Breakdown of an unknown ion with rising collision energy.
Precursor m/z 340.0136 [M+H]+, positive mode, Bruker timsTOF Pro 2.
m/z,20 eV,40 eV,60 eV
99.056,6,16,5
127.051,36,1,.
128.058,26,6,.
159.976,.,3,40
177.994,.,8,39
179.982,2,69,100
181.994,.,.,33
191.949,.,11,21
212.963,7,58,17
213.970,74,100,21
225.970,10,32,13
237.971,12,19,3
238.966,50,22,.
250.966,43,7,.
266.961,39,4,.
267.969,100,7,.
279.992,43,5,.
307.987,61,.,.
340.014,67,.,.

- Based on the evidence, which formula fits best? C11H9ClF3N3O2S
- Top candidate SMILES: COCc1nc(CSc2ncc(C(F)(F)F)cc2Cl)no1
